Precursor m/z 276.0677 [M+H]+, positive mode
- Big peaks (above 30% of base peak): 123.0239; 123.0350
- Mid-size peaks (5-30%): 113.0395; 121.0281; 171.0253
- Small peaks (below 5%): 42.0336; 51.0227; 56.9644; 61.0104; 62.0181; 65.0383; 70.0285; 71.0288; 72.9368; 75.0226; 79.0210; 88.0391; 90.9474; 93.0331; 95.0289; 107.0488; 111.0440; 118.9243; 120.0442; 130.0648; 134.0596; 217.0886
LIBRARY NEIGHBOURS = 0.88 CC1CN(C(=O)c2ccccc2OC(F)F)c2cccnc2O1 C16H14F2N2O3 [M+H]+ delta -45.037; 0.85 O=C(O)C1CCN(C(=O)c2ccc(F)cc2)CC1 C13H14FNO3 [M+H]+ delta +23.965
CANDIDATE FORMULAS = C11H11F2NO5 (-0.4 ppm), C8H18ClNO5S (+3.6 ppm), C11H15Cl2N3O (+4.4 ppm), C12H12F3NOS (+4.6 ppm); 18 CHNOPSFCl formulas within 5 ppm
FORMULA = C11H11F2NO5
RDBE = 6
INSTRUMENT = Orbitrap ID-X
COLLISION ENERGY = NCE 60
